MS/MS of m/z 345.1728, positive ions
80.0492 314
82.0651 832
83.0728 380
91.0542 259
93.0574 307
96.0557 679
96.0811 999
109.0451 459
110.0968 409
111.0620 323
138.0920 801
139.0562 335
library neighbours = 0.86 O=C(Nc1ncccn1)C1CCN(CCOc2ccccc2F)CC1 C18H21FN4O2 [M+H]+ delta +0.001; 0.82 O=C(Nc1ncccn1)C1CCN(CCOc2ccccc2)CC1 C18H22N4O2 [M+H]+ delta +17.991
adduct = [M+H]+
neutral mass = 344.1649
candidate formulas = C20H25ClN2O (-0.1 ppm), C9H23F2N8O2P (+1.6 ppm), C18H21FN4O2 (+1.9 ppm), C10H20N10O4 (-4.0 ppm); 56 CHNOPSFCl formulas within 10 ppm
formula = C18H21FN4O2
diagnostic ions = 109.0451 = fluorobenzyl
groups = amide, tertiary amine, benzene ring, piperidine, pyrimidine, aryl fluoride
smiles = C(=O)(Nc1ncccn1)C1CCN(CCOc2cccc(F)c2)CC1
name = 1-[2-(3-fluorophenoxy)ethyl]-N-(pyrimidin-2-yl)piperidine-4-carboxamide
instrument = Bruker timsTOF Pro 2
collision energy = 60 eV
ccs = 183.4
